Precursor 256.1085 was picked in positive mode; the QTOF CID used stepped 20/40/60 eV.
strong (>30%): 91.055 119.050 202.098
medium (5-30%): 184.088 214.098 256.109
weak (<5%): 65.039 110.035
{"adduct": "[M+H-NH3]+", "neutral_mass": "272.1273", "precursor_ion": "C14H14N3O2+", "formula": "C14H16N4O2", "groups": "amide, benzene ring, pyrazole", "smiles": "Cc1ccc(C(=O)Nc2ccn(CCC(N)=O)n2)cc1"}
